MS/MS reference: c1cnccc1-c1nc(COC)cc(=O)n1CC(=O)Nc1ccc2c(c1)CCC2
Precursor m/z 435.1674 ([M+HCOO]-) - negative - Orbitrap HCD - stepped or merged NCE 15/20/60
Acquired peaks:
389.1597 [23]
216.0761 [100]
186.0657 [25]
185.0579 [7]
44.9976 [4]
